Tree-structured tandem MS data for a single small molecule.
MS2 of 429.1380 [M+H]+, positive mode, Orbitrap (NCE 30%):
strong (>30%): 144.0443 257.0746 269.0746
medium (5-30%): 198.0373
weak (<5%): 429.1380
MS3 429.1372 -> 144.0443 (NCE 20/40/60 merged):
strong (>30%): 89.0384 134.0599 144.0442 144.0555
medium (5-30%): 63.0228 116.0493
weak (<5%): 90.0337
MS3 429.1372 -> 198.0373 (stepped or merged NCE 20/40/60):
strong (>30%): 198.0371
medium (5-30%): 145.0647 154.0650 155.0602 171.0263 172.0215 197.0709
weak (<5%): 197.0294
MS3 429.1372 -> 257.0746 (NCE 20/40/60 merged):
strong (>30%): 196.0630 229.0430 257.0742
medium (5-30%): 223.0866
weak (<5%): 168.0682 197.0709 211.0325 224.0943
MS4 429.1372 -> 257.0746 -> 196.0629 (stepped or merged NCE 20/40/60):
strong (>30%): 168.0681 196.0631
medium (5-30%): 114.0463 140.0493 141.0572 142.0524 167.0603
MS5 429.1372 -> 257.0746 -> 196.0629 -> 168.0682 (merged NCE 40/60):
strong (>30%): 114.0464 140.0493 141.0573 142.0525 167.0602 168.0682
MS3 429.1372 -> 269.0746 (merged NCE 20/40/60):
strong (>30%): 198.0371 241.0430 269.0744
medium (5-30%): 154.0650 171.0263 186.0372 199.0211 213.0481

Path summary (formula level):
C24H21N4O2S+ -(C15H15N3OS)-> C9H6NO+
C24H21N4O2S+ -(C12H13N3O2)-> C12H8NS+
C24H21N4O2S+ -(C10H8N2O)-> C14H13N2OS+
C24H21N4O2S+ -(C9H8N2O)-> C15H13N2OS+
- Formula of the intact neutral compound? C24H20N4O2S
- Give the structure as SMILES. CCN1C(=O)c2cccnc2Sc2cc(CNC(=O)c3cccc4[nH]ccc34)ccc21
- What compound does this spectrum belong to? N-[(6-ETHYL-5-OXO-5,6-DIHYDROPYRIDO[2,3-B][1,5]BENZOTHIAZEPIN-9-YL)METHYL]-1H-INDOLE-4-CARBOXAMIDE
